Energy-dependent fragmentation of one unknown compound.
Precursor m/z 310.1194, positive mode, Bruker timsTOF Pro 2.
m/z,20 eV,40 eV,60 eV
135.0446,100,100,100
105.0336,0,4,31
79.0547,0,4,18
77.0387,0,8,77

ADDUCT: [M+H]+
FORMULA: C17H15N3O3
NAME: 3-[(1,3-dioxaindan-5-yl)methyl]-1-[(3-cyanophenyl)methyl]urea
SMILES: N#Cc1cccc(CNC(=O)NCc2ccc3c(c2)OCO3)c1
